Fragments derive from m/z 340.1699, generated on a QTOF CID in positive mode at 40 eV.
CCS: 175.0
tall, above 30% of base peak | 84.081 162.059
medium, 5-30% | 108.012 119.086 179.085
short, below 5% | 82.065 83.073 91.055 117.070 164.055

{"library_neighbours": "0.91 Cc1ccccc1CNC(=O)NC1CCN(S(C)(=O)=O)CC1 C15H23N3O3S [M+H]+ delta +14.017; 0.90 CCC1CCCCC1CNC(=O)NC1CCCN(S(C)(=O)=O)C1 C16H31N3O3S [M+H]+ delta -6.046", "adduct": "[M+H]+", "formula": "C16H25N3O3S", "fragments": "162.059 C6H12NO2S+, 119.086 C9H11+, 84.081 C5H10N+", "groups": "sulfonamide, urea, benzene ring, piperidine", "smiles": "Cc1ccccc1CCNC(=O)NC1CCCN(S(C)(=O)=O)C1"}
